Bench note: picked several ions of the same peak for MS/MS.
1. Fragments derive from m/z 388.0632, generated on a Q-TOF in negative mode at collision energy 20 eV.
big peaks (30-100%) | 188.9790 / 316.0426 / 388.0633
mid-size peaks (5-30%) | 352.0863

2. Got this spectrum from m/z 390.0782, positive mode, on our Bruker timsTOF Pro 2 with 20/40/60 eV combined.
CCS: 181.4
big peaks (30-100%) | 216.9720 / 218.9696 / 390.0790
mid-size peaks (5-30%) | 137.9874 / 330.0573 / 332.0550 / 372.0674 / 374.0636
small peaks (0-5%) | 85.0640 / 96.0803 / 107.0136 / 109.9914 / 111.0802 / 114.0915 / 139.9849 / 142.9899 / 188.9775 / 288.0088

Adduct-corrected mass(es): 389.0705 from 388.0632 as [M-H]-, 389.0709 from 390.0782 as [M+H]+.
Question: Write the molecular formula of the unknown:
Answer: C16H20ClNO6S
Question: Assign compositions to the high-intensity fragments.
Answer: from the [M-H]- precursor, 352.0863 C16H18NO6S-; 316.0426 C13H15ClNO4S-; 188.9790 C7H6ClO2S-
Question: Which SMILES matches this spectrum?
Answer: CS(=O)(=O)c1ccc(Cl)c(C(=O)N(CCC(=O)O)CC2CCCO2)c1
